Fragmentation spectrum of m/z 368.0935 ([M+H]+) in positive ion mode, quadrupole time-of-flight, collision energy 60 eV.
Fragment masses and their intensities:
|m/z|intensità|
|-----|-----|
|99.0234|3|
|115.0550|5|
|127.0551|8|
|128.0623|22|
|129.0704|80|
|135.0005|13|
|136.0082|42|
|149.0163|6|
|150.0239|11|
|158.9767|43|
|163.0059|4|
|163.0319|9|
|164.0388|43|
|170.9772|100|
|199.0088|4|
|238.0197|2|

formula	C17H19Cl2N3O2
smiles	CC(=O)NC(C)(C)c1noc(C2(c3ccc(Cl)c(Cl)c3)CCC2)n1
name	N-(2-{5-[1-(3,4-dichlorophenyl)cyclobutyl]-1,2,4-oxadiazol-3-yl}propan-2-yl)acetamide
